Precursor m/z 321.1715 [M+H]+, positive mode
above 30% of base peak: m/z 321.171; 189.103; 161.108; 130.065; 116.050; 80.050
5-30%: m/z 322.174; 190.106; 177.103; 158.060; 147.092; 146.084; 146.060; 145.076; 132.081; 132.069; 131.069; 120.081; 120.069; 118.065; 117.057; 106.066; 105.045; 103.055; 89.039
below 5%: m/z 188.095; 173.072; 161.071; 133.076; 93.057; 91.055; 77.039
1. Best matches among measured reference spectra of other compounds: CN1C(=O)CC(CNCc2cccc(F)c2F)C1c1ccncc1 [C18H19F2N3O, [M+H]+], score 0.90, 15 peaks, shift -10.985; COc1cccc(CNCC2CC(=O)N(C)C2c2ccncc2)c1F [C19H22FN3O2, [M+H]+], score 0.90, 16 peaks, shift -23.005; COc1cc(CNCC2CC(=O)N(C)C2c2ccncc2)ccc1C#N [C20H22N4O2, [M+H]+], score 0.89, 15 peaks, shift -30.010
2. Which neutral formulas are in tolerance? C19H20N4O (+1.6 ppm), C11H21F5N4O (+2.1 ppm), C14H26FN2O3P (-7.1 ppm); 31 CHNOPSFCl formulas within 10 ppm
3. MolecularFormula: C19H20N4O
4. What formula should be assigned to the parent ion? C19H21N4O+
5. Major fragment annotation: 189.103 C11H13N2O+; 177.103 C10H13N2O+; 161.108 C10H13N2+; 158.060 C10H8NO+; 130.065 C9H8N+; 116.050 C8H6N+; 105.045 C6H5N2+; 80.050 C5H6N+
6. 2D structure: CN1C(=O)CC(CNCc2cccc(C#N)c2)C1c1ccncc1
7. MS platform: Bruker timsTOF Pro 2
8. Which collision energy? 20/40/60 eV combined
9. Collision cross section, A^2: 263.9
